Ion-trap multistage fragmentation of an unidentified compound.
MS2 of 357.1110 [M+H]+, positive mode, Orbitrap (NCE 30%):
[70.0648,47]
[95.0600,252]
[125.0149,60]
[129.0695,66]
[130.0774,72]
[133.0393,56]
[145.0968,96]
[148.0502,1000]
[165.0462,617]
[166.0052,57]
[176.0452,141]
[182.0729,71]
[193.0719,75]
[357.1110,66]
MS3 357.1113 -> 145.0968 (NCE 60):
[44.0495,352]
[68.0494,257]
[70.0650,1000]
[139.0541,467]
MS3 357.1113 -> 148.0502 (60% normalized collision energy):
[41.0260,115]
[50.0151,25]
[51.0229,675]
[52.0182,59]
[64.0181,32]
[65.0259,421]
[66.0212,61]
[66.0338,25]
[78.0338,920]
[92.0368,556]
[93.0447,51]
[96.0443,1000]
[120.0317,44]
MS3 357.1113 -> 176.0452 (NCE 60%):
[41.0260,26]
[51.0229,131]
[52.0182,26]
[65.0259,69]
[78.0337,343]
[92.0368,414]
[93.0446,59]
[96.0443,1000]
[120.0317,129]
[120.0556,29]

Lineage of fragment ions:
C18H18ClN4O2+ -(C11H12ClNO)-> C7H6N3O+
C18H18ClN4O2+ -(C10H12ClN)-> C8H6N3O2+
FORMULA	C18H17ClN4O2
SMILES	O=C(Cn1nc2ccccn2c1=O)N1CCCC1c1ccccc1Cl
